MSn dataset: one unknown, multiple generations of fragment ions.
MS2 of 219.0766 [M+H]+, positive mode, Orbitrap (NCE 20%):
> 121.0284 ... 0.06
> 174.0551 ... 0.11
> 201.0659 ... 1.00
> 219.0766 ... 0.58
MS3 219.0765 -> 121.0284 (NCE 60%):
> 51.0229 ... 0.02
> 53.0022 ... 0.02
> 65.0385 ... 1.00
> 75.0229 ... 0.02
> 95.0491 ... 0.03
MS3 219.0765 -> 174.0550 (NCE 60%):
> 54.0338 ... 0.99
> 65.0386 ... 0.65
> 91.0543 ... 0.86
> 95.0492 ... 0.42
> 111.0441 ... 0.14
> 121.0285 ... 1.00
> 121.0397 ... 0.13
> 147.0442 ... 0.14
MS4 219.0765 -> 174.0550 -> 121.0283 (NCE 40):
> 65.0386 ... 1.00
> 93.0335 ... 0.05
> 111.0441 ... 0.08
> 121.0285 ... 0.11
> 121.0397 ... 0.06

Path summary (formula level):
C11H11N2O3+ -(C4H6N2O)-> C7H5O2+
C11H11N2O3+ -(CH3NO)-> C10H8NO2+ -(C3H3N)-> C7H5O2+
{"formula": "C11H10N2O3", "smiles": "Cn1cc(Oc2ccccc2C(=O)O)cn1"}
